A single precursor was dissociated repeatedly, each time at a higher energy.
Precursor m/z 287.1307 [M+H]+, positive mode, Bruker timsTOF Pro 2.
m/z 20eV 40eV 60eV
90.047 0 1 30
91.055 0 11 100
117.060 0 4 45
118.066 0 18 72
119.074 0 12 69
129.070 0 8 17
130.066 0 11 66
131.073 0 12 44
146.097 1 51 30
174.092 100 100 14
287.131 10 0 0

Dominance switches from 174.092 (C11H12NO+) to 91.055 (C7H7+) across the collision energy range.
1. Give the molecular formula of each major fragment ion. 174.092 C11H12NO+; 129.070 C10H9+; 91.055 C7H7+
2. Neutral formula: C15H15FN4O
3. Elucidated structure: O=C1CCCN1c1cccc(CNc2cc(F)ncn2)c1
